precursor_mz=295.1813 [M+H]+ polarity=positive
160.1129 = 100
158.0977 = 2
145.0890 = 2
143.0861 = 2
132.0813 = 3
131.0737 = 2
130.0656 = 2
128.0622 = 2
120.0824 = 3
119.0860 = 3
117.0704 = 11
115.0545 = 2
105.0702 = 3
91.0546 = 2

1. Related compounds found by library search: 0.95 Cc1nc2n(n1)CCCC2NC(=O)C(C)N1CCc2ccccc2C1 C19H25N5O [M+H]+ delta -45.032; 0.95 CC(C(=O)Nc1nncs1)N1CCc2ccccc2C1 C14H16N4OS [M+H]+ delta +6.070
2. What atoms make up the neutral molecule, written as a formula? C19H22N2O
3. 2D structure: Cc1ccc(NC(=O)C(C)N2CCc3ccccc3C2)cc1
4. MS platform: Bruker timsTOF Pro 2
5. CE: 40 eV
6. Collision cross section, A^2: 177.0
